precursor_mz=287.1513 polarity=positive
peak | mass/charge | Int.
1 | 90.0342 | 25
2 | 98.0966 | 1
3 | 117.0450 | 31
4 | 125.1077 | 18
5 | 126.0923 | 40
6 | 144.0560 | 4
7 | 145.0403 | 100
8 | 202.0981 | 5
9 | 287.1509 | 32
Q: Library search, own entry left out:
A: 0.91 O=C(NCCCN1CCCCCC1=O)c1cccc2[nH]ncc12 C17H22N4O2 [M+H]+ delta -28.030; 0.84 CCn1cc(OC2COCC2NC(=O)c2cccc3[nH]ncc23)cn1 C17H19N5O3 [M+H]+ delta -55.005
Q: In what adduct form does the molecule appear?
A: [M+H]+
Q: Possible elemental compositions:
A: C7H20ClFN8O (+2.7 ppm), C14H23ClN2O2 (-2.7 ppm), C15H18N4O2 (+3.7 ppm), C7H23ClN8S (-5.1 ppm); 23 CHNOPSFCl formulas within 10 ppm
Q: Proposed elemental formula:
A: C15H18N4O2
Q: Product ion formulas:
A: 202.0981 C11H12N3O+, 145.0403 C8H5N2O+, 144.0560 C8H6N3+, 126.0923 C7H12NO+, 125.1077 C7H13N2+, 117.0450 C7H5N2+, 90.0342 C6H4N+
Q: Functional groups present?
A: amide; lactam; benzene ring; pyrazole
Q: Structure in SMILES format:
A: CC(CN1CCCC1=O)NC(=O)c1cccc2cn[nH]c12
Q: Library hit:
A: N-[1-(2-oxopyrrolidin-1-yl)propan-2-yl]-1H-indazole-7-carboxamide
Q: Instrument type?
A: Bruker timsTOF Pro 2
Q: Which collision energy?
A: 20/40/60 eV combined
